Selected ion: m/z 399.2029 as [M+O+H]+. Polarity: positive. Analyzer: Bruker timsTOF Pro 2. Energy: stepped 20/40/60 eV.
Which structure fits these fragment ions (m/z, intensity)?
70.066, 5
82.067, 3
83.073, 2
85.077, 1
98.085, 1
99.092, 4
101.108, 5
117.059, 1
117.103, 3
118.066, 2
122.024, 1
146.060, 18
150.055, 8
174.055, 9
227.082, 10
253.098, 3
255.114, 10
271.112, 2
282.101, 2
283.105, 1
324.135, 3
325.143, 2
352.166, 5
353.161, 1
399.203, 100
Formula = C21H26N4O3
Name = 2-cyclobutyl-N-{3-[2-(4-methylpiperazin-1-yl)-2-oxoethyl]phenyl}-1,3-oxazole-4-carboxamide
Smiles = CN1CCN(C(=O)Cc2cccc(NC(=O)c3coc(C4CCC4)n3)c2)CC1
